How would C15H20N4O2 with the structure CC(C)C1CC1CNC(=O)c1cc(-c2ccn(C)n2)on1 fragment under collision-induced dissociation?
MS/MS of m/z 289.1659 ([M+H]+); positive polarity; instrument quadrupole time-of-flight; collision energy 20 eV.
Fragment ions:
97.101,23%
109.040,35%
122.071,6%
133.040,3%
134.072,6%
140.107,7%
148.051,3%
150.067,10%
162.067,41%
176.046,60%
177.078,47%
193.072,100%
194.070,10%
205.073,62%
233.103,4%
289.167,82%
Ion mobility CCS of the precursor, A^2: 170.7
